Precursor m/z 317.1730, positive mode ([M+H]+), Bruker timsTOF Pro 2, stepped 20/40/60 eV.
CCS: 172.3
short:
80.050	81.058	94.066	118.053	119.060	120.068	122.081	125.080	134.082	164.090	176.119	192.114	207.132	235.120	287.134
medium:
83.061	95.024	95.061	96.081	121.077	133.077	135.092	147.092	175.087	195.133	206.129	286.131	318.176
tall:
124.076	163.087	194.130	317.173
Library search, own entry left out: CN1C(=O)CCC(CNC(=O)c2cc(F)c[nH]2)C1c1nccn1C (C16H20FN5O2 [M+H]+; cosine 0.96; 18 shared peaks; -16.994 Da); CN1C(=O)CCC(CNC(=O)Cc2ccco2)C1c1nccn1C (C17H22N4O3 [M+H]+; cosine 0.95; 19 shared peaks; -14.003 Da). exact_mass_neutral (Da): 316.1648. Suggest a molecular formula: C15H20N6O2. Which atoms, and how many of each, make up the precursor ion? C15H21N6O2+. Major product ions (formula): 194.130 C10H16N3O+; 163.087 C9H11N2O+; 124.076 C7H10NO+. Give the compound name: N-{[(2S,3R)-1-methyl-2-(1-methyl-1H-imidazol-2-yl)-6-oxopiperidin-3-yl]methyl}-1H-imidazole-5-carboxamide. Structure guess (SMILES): CN1C(=O)CCC(CNC(=O)c2cnc[nH]2)C1c1nccn1C.
